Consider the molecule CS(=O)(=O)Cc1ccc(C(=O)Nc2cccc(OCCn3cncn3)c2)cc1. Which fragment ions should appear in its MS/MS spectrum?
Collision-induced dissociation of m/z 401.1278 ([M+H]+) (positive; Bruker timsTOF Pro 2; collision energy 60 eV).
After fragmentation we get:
- major [30-100%]: 90.0467 [C7H6+] 118.0417
- moderate [5-30%]: 89.0391 [C7H5+]
- minor [0-5%]: 96.0560 [C4H6N3+] 133.0290 [C8H5O2+] 304.1325
CCS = 187.0
